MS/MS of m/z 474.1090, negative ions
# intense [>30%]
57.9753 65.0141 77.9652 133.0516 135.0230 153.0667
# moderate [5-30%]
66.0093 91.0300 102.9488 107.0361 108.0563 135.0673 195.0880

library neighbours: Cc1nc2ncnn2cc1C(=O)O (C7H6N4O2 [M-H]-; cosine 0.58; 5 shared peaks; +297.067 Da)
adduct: [M-H]-
formula: C18H23F2N5O4S2
precursor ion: C18H22F2N5O4S2-
rdbe: 9
class: Organosulfur compounds > Thioethers > Aryl thioethers
smiles: CC(Nc1cc(NS(=O)(=O)N2CCC2)nc(SCc2cccc(F)c2F)n1)C(O)CO
instrument: Orbitrap ID-X
collision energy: 60% (normalized)
